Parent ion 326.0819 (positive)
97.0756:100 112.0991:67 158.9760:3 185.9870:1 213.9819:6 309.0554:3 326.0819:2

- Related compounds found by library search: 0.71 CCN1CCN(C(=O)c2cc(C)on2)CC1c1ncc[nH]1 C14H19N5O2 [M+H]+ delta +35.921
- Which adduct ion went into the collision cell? [M+H]+
- Give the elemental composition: C15H17Cl2N3O
- Compound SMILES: C(#N)C(c1ccc(Cl)c(Cl)c1OC)N1N=C(C)CC1(C)C
- MS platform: Orbitrap ID-X
- Energy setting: 30% (normalized)
